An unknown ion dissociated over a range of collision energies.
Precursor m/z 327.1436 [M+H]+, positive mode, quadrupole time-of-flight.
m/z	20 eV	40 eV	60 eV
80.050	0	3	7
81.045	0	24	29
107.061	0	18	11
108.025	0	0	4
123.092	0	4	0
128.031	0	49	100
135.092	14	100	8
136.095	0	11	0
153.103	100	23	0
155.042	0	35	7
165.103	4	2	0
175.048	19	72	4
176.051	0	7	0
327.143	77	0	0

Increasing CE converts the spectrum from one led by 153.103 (C8H13N2O+) to one led by 128.031 (C6H4F2N+).
{"fragments": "175.048 C7H6F3N2+; 153.103 C8H13N2O+; 135.092 C8H11N2+; 128.031 C6H4F2N+; 107.061 C6H7N2+; 81.045 C4H5N2+", "formula": "C15H17F3N4O", "smiles": "FC(F)(F)c1cccnc1NCC1CCCOC1c1ccn[nH]1"}
